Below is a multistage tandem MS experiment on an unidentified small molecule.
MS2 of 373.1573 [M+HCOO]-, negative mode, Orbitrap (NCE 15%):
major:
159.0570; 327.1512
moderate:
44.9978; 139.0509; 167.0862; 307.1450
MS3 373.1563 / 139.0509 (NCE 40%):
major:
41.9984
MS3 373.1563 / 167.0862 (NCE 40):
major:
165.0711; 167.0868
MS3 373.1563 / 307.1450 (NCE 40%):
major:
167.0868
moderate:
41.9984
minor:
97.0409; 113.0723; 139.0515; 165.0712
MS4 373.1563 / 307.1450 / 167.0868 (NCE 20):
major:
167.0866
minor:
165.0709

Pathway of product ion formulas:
C20H22FN2O4-, minus C14H15FO2 gives C6H7N2O2-
C20H22FN2O4-, minus C7H11FN2O4 gives C13H11-
C20H22FN2O4-, minus CH3FO2 gives C19H19N2O2-, minus C6H8N2O2 gives C13H11-
formula: C19H21FN2O2
smiles: c1ccccc1C(C(=O)NC(C)C(=O)NCCF)c1ccccc1
